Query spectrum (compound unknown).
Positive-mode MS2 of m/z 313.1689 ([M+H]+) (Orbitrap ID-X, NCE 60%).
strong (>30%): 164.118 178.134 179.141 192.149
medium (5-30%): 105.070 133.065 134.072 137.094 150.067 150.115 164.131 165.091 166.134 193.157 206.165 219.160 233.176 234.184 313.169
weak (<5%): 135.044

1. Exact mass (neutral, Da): 312.1620
2. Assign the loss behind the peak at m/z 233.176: CH4O2S
3. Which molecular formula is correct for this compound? C14H24N4O2S
4. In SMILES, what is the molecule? Cc1nc(N2CCN(S(C)(=O)=O)CC2)cc(C(C)(C)C)n1
5. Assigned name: 4-tert-butyl-6-(4-methanesulfonylpiperazin-1-yl)-2-methylpyrimidine
